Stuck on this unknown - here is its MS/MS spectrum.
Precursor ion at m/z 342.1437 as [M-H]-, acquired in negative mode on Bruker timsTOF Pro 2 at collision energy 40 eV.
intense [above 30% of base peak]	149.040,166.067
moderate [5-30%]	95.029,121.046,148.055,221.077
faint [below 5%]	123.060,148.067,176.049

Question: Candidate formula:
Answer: C16H20F3N3O2
Question: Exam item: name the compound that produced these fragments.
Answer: 3-[(4,4-difluoropiperidine-1-carbonyl)amino]-2-[(4-fluorophenyl)methyl]propanamide
Question: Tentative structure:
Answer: NC(=O)C(CNC(=O)N1CCC(F)(F)CC1)Cc1ccc(F)cc1
